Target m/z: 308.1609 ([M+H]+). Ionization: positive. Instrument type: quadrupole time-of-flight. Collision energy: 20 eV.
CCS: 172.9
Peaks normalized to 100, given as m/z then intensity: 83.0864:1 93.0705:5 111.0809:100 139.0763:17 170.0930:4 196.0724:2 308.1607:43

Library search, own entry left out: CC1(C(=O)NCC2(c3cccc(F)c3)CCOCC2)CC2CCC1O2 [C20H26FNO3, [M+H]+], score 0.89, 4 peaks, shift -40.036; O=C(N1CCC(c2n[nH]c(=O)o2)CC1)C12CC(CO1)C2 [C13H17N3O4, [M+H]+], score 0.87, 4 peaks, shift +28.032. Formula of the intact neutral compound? C15H21N3O4. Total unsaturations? 7. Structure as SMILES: CC1(C(=O)N2CCC(c3n[nH]c(=O)o3)CC2)CC2CCC1O2.
